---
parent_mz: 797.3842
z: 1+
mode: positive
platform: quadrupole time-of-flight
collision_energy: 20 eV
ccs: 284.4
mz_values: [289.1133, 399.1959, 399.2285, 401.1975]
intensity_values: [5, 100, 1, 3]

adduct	[2M+H]+
formula	C20H26N6OS
precursor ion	C40H53N12O2S2+
fragments	399.1959 C20H27N6OS+, 289.1133 C14H17N4OS+
groups	lactam, thiophene, pyrazole, pyrimidine
smiles	c1(C2C(CNc3ncnc4sc(CC)cc34)CC(=O)N2C)c(C)nn(C)c1C
